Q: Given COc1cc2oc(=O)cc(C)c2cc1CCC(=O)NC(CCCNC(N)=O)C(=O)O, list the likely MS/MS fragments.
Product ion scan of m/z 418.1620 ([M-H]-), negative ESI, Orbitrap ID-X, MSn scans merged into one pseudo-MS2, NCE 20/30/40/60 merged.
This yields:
375.1543 6
340.1648 5
299.1388 7
271.1441 2
254.0925 38
239.0690 55
228.0656 2
201.1027 37
201.0550 3
196.0634 2
195.0555 2
186.0791 66
184.0632 2
159.0446 3
157.0526 37
144.0450 30
131.0821 100
44.9977 3
41.9982 21
